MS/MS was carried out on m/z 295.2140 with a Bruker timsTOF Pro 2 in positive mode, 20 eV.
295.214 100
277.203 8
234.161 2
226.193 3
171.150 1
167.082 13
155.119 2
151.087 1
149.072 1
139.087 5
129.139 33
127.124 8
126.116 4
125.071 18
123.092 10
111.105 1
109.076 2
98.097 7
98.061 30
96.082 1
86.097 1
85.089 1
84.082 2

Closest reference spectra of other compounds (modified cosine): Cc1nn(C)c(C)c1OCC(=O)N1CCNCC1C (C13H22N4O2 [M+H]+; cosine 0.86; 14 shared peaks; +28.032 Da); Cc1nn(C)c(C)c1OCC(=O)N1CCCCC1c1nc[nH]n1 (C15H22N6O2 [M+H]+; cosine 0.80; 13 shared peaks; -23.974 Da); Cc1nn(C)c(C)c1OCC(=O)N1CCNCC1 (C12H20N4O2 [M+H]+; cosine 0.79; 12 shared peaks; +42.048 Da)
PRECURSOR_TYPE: [M+H]+
What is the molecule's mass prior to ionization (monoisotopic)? 294.2056
What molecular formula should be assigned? C15H26N4O2
Assign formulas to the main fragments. 277.203 C15H25N4O+; 167.082 C8H11N2O2+; 129.139 C7H17N2+; 127.124 C7H15N2+; 125.071 C6H9N2O+; 123.092 C7H11N2+; 98.097 C6H12N+; 98.061 C5H8NO+
Identify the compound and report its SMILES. CCC1CN(C)CCN1C(=O)COc1c(C)nn(C)c1C
Identify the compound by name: 1-(2-ethyl-4-methylpiperazin-1-yl)-2-[(1,3,5-trimethyl-1H-pyrazol-4-yl)oxy]ethan-1-one
